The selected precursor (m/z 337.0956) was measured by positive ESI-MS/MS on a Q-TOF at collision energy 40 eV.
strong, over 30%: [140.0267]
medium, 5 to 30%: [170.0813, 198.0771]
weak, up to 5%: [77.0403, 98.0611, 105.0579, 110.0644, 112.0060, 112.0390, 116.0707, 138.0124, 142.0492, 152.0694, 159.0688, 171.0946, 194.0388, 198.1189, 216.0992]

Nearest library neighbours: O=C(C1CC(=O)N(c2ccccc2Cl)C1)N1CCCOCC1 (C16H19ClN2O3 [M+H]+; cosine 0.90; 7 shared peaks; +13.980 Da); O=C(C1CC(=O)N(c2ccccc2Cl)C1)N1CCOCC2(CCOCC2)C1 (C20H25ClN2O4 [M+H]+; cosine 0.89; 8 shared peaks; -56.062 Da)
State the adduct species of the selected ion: [M+H]+
Which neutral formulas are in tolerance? C16H17ClN2O4 (+1.9 ppm), C12H24ClF2O2PS (-2.4 ppm), C11H23ClFO6P (-6.4 ppm); 95 CHNOPSFCl formulas within 10 ppm
What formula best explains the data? C16H17ClN2O4
What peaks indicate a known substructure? 77.0403 = phenyl
Ring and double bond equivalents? 9
Compound: 1-[1-(4-chlorophenyl)-5-oxopyrrolidine-3-carbonyl]pyrrolidine-3-carboxylic acid
Report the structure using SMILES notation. O=C(O)C1CCN(C(=O)C2CC(=O)N(c3ccc(Cl)cc3)C2)C1
